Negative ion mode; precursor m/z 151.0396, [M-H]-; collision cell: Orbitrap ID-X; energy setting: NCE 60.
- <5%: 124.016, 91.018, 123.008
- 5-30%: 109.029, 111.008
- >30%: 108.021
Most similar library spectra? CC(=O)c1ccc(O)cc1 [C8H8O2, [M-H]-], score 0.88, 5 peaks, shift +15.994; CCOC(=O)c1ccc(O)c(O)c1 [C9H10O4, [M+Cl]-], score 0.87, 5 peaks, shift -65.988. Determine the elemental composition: C8H8O3. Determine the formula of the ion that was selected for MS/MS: C8H7O3-. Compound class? Organooxygen compounds / Carbonyl compounds. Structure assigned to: 3',4'-Dihydroxyacetophenone. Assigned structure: CC(=O)c1ccc(O)c(O)c1.
